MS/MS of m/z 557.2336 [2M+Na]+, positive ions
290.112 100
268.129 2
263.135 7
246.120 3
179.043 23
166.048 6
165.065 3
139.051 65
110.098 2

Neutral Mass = 267.1219
Formula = C12H17N3O4
Fragments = 290.112 C12H17N3NaO4+, 166.048 C6H9NNaO3+, 165.065 C8H9N2O2+, 139.051 C6H7N2O2+
Rdbe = 6
Smiles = c1(OC)cc(C(=O)N2CCCC(C(=O)O)C2)nn1C
Instrument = Bruker timsTOF Pro 2
Collision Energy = 60 eV
Ccs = 223.3
